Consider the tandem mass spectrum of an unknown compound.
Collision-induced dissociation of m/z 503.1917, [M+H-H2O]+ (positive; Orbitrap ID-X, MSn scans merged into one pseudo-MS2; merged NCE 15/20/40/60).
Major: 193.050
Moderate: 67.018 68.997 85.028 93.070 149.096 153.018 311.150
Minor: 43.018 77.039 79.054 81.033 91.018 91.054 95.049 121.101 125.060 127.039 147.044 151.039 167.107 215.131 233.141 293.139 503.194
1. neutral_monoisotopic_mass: 520.1945
2. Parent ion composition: C26H31O10+
3. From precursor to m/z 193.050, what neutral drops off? C16H22O6
4. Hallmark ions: 153.018 = flavonoid A-ring RDA ion (1,3A+); 77.039 = phenyl
5. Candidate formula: C26H32O11
6. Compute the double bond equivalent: 11
7. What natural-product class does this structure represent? Polyketides > Chromanes > Chromones
8. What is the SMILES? Cc1cc(=O)c2c(O)cc(OC3OC(COC(=O)C4=CCC(C(C)(C)O)CC4)C(O)C(O)C3O)cc2o1
9. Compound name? cypellocarpin C
